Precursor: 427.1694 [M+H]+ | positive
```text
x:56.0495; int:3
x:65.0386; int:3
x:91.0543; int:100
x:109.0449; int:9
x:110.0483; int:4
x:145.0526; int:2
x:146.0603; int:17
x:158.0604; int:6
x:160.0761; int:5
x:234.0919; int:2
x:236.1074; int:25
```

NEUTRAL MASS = 426.1613
FORMULA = C23H26N2O4S
RDBE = 12
CLASS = Amino acids, peptides, and analogues
SMILES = c12ccc(OCc3ccccc3)cc1n(CCC(=O)NC(CCSC)C(=O)O)cc2
INSTRUMENT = Orbitrap ID-X
COLLISION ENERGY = NCE 60
